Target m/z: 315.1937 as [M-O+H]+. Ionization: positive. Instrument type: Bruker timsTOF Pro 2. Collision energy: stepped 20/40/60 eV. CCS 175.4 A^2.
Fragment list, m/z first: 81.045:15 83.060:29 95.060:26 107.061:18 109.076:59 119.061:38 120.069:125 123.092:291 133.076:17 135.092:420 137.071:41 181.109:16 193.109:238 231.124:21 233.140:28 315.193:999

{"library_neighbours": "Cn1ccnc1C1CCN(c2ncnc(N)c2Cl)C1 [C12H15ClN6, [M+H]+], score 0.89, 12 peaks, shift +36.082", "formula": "C16H22N6O2", "fragments": "193.109 C9H13N4O+, 135.092 C8H11N2+, 123.092 C7H11N2+, 120.069 C7H8N2+, 109.076 C6H9N2+", "smiles": "CNC(=O)NC(=O)CCCN1CCN(c2cc(C#N)ccn2)CC1"}
